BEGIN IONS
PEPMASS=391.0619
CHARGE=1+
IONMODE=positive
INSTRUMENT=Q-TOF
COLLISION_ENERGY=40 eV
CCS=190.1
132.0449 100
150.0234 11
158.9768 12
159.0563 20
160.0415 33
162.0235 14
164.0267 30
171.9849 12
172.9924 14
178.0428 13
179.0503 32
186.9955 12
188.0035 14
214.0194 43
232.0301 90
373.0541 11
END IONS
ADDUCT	[M+H]+
NEUTRAL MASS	390.0538
FORMULA	C19H16Cl2N2O3
FRAGMENTS	232.0301 C10H12Cl2NO+, 214.0194 C10H10Cl2N+, 164.0267 C9H7ClN+, 160.0415 C9H6NO2+, 132.0449 C8H6NO+
SMILES	O=C(Cc1noc2ccccc12)N1CCOC(c2ccc(Cl)c(Cl)c2)C1
